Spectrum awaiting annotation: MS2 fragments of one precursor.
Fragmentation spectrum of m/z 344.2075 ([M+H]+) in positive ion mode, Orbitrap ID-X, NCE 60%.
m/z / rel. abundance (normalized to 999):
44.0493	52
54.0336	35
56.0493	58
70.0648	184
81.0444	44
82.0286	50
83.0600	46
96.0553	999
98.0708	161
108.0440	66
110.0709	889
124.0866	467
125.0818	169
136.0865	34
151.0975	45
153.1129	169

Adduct [M+H]+ -> M = 344.2075 - 1.0073 = 343.2002 Da
Filtering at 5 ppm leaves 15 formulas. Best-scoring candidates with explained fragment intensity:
C13H26ClN9 +0.7 ppm, 97%
C18H25N5O2 -1.8 ppm, 100%
C13H25F4N5O +2.0 ppm, 15%
C9H27FN9O2P -2.1 ppm, 15%
C13H28F3N5S -4.5 ppm, 15%
m/z 82.0286 unexplained by C13H26ClN9; explained by C18H25N5O2 as C4H4NO+.
Highest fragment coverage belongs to C18H25N5O2, which deviates by -1.8 ppm and has RDBE 9.
Given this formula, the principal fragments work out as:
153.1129 C7H13N4+, loss of C11H13NO2
125.0818 C5H9N4+, loss of C13H17NO2
124.0866 C6H10N3+, loss of C12H16N2O2
110.0709 C5H8N3+, loss of C13H18N2O2
108.0440 C6H6NO+, loss of C12H20N4O
98.0708 C4H8N3+, loss of C14H18N2O2
96.0553 C4H6N3+, loss of C14H20N2O2
70.0648 C4H8N+, loss of C14H18N4O2
56.0493 C3H6N+, loss of C15H20N4O2
Substructure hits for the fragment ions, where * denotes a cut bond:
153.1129 *N1CCCn2nc(N)cc2C1
108.0440 *Nc1ccc(O*)cc1
All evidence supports C18H25N5O2 with the connectivity CCC(C)Oc1ccc(NC(=O)N2CCCn3nc(N)cc3C2)cc1.
